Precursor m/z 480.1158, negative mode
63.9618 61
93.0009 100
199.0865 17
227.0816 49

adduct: [M+Cl]-
candidate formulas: C15H28ClN3O10 (+0.2 ppm), C22H24FN3O4S (-1.7 ppm), C24H25ClFNO4 (+1.8 ppm), C14H24Cl2F3N9 (-4.5 ppm), C10H21F6N9O2S (+4.7 ppm); 115 CHNOPSFCl formulas within 5 ppm
formula: C22H24FN3O4S
fragments: 227.0816 C13H11N2O2-; 93.0009 C2H5O2S-; 63.9618 O2S-
rdbe: 12
smiles: CCS(=O)(=O)N1CCCc2cc(NC(=O)C3CC(=O)N(c4ccc(F)cc4)C3)ccc21
instrument: Orbitrap ID-X
collision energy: NCE 60
